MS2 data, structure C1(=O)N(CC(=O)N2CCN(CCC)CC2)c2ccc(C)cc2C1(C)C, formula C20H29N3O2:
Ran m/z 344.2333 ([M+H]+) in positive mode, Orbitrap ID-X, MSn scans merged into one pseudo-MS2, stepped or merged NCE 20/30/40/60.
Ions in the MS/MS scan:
[
344.2329 <0.50> C20H30N3O2+
216.1020 <0.08> C13H14NO2+
188.1070 <0.59> C12H14NO+
160.1120 <1.00> C11H14N+
145.0886 <0.47> C10H11N+
144.0808 <0.28> C10H10N+
132.0807 <0.07> C9H10N+
131.0729 <0.10> C9H9N+
130.0651 <0.37> C9H8N+
129.1385 <0.34> C7H17N2+
128.0620 <0.04> C10H8+
103.0542 <0.09> C8H7+
95.0491 <0.07> C6H7O+
91.0542 <0.05> C7H7+
86.0963 <0.07> C5H12N+
44.0495 <0.07> C2H6N+
]
